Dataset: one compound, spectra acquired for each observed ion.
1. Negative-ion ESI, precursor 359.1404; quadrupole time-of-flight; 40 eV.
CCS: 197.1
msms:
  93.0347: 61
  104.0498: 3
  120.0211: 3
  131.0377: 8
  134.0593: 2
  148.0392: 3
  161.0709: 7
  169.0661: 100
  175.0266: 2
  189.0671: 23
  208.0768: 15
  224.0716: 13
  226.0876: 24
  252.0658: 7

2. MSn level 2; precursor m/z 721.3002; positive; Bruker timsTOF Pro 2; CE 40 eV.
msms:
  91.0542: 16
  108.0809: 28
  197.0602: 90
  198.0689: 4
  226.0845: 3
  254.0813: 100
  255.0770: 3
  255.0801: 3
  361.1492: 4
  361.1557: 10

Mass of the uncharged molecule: 360.1477 from 359.1404 as [M-H]-; 360.1465 from 721.3002 as [2M+H]+.
formula	C22H20N2O3
fragments	from the [2M+H]+ precursor, 361.1557 C22H21N2O3+; 254.0813 C15H12NO3+; 197.0602 C13H9O2+; 108.0809 C7H10N+; 91.0542 C7H7+
smiles	O=C(CNC(=O)c1ccc(Oc2ccccc2)cc1)NCc1ccccc1
